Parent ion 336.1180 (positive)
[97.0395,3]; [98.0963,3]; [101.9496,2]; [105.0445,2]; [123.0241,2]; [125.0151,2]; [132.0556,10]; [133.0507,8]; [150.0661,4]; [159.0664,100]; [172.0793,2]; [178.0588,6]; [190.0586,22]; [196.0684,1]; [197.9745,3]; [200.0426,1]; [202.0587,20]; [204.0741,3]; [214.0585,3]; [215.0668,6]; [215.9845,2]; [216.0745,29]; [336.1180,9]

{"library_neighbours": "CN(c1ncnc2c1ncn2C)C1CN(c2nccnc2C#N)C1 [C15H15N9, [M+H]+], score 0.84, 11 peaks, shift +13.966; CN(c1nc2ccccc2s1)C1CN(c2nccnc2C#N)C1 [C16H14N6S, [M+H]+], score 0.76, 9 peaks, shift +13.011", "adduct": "[M+H]+", "formula": "C14H12F3N7", "smiles": "c1(C(F)(F)F)ccnc(N(C)C2CN(c3nccnc3C#N)C2)n1", "instrument": "Orbitrap ID-X", "collision_energy": "45% (normalized)"}
